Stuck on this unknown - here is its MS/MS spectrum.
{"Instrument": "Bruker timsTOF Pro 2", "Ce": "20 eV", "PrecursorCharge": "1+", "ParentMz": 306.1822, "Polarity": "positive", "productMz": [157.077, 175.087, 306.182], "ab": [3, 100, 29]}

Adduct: [M+H]+
Neutral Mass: 305.1739
Precursor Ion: C16H24N3O3+
Fragments: 175.087 C10H11N2O+
Formula: C16H23N3O3
Rdbe: 7
Groups: carboxylic acid; amide; pyridine; pyrrolidine
Smiles: C(C)(C)CC(NC(=O)c1cccnc1N1CCCC1)C(=O)O
